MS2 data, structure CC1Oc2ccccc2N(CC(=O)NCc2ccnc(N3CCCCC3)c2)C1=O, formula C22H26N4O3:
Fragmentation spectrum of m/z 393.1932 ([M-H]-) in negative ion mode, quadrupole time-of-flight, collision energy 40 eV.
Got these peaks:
244.1433[2]
162.0565[100]
160.0425[3]
148.0761[5]
146.0234[5]
144.0459[12]
134.0619[17]
134.0228[2]
132.0463[2]
130.0665[16]
120.0462[30]
118.0296[9]
108.0466[7]
107.0375[3]
93.0342[3]
Ion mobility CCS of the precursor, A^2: 194.9
